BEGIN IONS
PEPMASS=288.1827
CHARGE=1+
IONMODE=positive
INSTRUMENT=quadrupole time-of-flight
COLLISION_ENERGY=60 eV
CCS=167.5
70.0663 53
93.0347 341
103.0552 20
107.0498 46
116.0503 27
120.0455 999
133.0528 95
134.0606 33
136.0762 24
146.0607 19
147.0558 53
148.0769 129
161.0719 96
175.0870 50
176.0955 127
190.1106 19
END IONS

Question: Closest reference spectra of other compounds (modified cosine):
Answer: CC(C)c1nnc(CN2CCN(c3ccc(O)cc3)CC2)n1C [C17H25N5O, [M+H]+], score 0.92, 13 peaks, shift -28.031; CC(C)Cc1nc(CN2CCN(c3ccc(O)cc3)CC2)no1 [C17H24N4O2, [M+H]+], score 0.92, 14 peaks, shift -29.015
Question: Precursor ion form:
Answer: [M+H]+
Question: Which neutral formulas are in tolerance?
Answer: C7H23ClFN9 (+1.8 ppm), C15H21N5O (+2.8 ppm), C12H25N5OS (-8.9 ppm); 10 CHNOPSFCl formulas within 10 ppm
Question: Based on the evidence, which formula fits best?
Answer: C15H21N5O
Question: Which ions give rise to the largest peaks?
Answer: 148.0769 C9H10NO+, 120.0455 C7H6NO+, 93.0347 C6H5O+
Question: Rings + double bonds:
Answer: 8
Question: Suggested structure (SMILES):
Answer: Cc1nnc(CN2CCN(c3ccc(O)cc3)CC2)n1C
